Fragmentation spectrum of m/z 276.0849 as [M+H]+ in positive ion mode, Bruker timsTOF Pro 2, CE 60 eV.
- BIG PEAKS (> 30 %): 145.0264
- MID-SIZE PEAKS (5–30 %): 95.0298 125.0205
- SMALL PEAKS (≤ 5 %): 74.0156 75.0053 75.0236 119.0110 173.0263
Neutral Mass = 275.0769
Precursor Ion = C12H13F3NO3+
Fragments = 145.0264 C7H4F3+
Formula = C12H12F3NO3
Rdbe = 6
Groups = carboxylic acid, amide, benzene ring, trifluoromethyl
Smiles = CC(C(=O)O)N(C)C(=O)c1ccc(C(F)(F)F)cc1
